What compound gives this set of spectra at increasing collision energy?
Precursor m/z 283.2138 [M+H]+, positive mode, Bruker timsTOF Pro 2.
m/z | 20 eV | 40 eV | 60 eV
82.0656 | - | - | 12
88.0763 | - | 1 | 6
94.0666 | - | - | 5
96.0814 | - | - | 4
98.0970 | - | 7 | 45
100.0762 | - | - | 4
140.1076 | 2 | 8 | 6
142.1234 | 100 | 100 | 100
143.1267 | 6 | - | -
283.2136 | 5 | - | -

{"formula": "C14H26N4O2", "smiles": "C1CN(CCO)CCC1CN(C)Cc1noc(CC)n1", "name": "2-[4-({[(5-ethyl-1,2,4-oxadiazol-3-yl)methyl](methyl)amino}methyl)piperidin-1-yl]ethan-1-ol"}
